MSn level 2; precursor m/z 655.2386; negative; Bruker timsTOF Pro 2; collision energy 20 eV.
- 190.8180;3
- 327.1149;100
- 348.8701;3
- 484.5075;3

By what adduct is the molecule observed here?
[2M-H]-
Elemental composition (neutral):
C18H17FN2O3
Which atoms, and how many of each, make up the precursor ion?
C36H33F2N4O6-
Major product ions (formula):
327.1149 C18H16FN2O3-
